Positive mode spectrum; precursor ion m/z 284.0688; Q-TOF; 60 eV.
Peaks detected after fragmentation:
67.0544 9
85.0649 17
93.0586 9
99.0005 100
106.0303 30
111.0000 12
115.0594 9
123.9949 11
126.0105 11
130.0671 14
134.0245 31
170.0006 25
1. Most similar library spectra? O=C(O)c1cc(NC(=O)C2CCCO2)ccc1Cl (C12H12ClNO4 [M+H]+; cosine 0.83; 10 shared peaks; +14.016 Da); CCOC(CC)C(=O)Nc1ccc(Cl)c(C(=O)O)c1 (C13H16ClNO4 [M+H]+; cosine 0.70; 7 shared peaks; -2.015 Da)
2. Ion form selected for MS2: [M+H]+
3. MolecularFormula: C13H14ClNO4
4. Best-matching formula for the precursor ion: C13H15ClNO4+
5. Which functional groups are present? carboxylic acid, amide, benzene ring, aryl chloride
6. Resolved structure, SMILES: CC1CCC(C(=O)Nc2ccc(Cl)c(C(=O)O)c2)O1
7. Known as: 2-chloro-5-(5-methyloxolane-2-amido)benzoic acid
